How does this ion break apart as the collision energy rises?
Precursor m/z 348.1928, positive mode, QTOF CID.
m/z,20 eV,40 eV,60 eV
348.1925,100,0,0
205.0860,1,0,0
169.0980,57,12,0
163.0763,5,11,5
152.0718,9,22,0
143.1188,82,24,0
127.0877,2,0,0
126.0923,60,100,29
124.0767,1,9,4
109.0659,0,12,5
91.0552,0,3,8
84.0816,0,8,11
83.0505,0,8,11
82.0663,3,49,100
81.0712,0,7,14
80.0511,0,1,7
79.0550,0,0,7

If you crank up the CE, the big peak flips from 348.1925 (C18H26N3O4+) to 82.0663 (C5H8N+).
1. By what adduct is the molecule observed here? [M+H]+
2. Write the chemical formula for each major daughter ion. 169.0980 C8H13N2O2+; 163.0763 C10H11O2+; 152.0718 C8H10NO2+; 143.1188 C7H15N2O+; 126.0923 C7H12NO+; 109.0659 C7H9O+; 84.0816 C5H10N+; 83.0505 C5H7O+
3. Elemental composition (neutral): C18H25N3O4
4. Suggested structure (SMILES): NC(=O)CC1CCN(C(=O)NCCc2ccc3c(c2)OCCO3)CC1
